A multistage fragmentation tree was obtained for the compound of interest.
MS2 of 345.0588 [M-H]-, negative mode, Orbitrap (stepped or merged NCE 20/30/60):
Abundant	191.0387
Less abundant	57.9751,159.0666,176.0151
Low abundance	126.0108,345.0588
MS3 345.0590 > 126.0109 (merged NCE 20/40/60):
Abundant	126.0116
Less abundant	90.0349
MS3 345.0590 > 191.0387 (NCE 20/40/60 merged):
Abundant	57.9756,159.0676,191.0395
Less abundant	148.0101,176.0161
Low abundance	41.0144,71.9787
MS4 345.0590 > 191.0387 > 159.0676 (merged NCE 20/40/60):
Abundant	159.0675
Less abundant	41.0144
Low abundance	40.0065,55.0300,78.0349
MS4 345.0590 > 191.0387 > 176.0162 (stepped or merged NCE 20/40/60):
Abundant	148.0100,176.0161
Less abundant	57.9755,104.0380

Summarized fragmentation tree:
C14H13N6OS2- -(C6H6N2OS)-> C8H7N4S- -(S)-> C8H7N4-
C14H13N6OS2- -(C6H6N2OS)-> C8H7N4S- -(CH3)-> C7H4N4S-
1. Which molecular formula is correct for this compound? C14H14N6OS2
2. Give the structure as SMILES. CC(=O)Nc1nc(CSc2nnc(-c3ccncc3)n2C)cs1
